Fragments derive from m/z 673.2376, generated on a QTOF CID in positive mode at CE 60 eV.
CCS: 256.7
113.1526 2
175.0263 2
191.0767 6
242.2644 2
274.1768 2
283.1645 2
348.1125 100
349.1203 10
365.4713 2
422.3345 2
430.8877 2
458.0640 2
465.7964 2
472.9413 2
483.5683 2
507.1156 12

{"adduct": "[2M+Na]+", "neutral_mass": "325.1238", "formula": "C15H17F2N3O3", "precursor_ion": "C30H34F4N6NaO6+"}
